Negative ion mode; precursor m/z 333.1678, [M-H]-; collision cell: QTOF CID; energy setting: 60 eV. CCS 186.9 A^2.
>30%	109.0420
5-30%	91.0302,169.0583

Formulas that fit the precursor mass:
C15H22N6O3 (-0.8 ppm), C23H23FO (+5.3 ppm), C26H22 (+8.8 ppm); 34 CHNOPSFCl formulas within 10 ppm
Assigned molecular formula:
C15H22N6O3
What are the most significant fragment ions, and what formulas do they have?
109.0420 C5H5N2O-; 91.0302 C5H3N2-
What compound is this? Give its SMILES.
N1(C(=O)Nc2cc(CC)nn2C)CC(OC)CC1c1nc(C)no1
